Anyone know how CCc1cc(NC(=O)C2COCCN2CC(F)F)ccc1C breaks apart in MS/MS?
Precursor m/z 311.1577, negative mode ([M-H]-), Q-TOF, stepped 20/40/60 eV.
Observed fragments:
m/z:291.152, h:100 / m/z:227.156, h:11 / m/z:241.135, h:11 / m/z:271.146, h:8 / m/z:311.159, h:8 / m/z:227.119, h:7 / m/z:134.098, h:6 / m/z:153.066, h:3 / m/z:160.113, h:3 / m/z:186.092, h:2 / m/z:200.108, h:2 / m/z:214.124, h:2 / m/z:82.030, h:2
CCS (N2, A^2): 177.7
